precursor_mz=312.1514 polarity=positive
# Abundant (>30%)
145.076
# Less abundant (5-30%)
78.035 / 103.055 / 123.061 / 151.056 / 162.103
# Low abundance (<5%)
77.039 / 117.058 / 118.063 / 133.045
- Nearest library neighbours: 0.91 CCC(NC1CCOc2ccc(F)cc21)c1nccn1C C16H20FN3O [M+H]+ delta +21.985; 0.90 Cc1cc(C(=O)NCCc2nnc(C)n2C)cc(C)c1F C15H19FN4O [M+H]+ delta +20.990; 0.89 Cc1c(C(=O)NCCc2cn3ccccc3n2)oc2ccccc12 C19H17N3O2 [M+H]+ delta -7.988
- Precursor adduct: [M+H]+
- State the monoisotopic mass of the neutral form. 311.1434
- Which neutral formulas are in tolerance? C9H21N5O7 (+0.1 ppm), C12H26ClN3O2S (+2.2 ppm), C18H18FN3O (+2.4 ppm), C10H19F6N3O (+2.9 ppm); 28 CHNOPSFCl formulas within 10 ppm
- Top-ranked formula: C18H18FN3O
- Precursor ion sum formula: C18H19FN3O+
- Assign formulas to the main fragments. 151.056 C9H8FO+, 145.076 C9H9N2+, 103.055 C8H7+
- Functional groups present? secondary amine, benzene ring, pyridine, imidazole, aryl fluoride
- Structure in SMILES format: CC(NC1CCOc2ccc(F)cc21)c1cn2ccccc2n1
- MS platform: Bruker timsTOF Pro 2
- Which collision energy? 20/40/60 eV combined
- Collision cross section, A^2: 165.5
